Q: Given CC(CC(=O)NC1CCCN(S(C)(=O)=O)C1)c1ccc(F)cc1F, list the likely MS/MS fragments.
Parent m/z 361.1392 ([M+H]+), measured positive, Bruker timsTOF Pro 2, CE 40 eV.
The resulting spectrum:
strong (>30%): 141.0514 [C8H7F2+] 162.0587 [C6H12NO2S+]
medium (5-30%): 84.0814 [C5H10N+] 108.0116 [C2H6NO2S+] 121.0452 [C8H6F+] 179.0855
weak (<5%): 101.0389 [C8H5+] 127.0360 [C7H5F2+]
CCS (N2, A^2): 176.1
